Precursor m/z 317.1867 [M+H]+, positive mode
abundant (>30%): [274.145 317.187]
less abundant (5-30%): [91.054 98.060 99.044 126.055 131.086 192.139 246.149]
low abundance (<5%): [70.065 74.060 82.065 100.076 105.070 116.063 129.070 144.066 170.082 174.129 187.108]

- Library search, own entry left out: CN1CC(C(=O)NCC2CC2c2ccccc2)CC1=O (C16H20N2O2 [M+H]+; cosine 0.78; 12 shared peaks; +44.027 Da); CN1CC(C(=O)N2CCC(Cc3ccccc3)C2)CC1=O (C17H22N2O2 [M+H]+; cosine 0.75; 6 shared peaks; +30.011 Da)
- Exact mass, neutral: 316.1787
- Formula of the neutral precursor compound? C18H24N2O3
- Mass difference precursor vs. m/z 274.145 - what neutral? C2H5N
- Are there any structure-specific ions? 91.054 = benzyl/tropylium
- Moieties: amide, lactam, benzene ring, morpholine
- Structure, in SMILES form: CN1CC(C(=O)N2CCOC(CCc3ccccc3)C2)CC1=O
- MS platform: Bruker timsTOF Pro 2
- Energy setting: stepped 20/40/60 eV
- CCS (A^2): 176.2
